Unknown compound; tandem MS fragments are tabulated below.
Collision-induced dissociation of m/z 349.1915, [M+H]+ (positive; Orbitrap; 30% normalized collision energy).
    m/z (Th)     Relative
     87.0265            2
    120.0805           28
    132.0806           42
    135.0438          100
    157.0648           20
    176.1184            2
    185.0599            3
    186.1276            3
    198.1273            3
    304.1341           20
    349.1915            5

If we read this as [M+H]+, the neutral should be 349.1915 - 1.0073 = 348.1842 Da.
Note: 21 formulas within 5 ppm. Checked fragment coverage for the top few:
C13H26FN6O2P +1.0 ppm, 98%
C22H24N2O2 +1.3 ppm, 98%
C19H25FN2O3 -2.0 ppm, 98%
C17H25ClN6 +3.7 ppm, 89%
Tied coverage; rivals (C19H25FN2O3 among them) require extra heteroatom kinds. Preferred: C22H24N2O2, +1.3 ppm, RDBE 12.
Product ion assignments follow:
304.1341 C20H18NO2+, loss of C2H7N
135.0438 C8H7O2+, loss of C14H18N2; methylenedioxybenzyl or methoxybenzoyl
132.0806 C9H10N+, loss of C13H15NO2
120.0805 C8H10N+, loss of C14H15NO2
Assigned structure CCCn1cc2c3c(cccc31)CN(C(=O)c1ccc(OC)cc1)CC2; molecular formula C22H24N2O2.
Isomers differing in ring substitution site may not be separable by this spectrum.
